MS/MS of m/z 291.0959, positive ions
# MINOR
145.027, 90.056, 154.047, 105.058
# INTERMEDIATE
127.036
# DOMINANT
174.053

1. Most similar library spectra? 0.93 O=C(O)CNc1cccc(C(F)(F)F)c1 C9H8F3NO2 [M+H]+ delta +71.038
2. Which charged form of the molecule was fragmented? [M+H]+
3. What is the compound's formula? C12H13F3N2O3
4. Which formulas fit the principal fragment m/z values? 174.053 C8H7F3N+; 145.027 C7H4F3+
5. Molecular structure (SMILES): COC(=O)CNC(=O)CNc1cccc(C(F)(F)F)c1
6. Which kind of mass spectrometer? Bruker timsTOF Pro 2
7. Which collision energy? 40 eV
8. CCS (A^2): 166.7
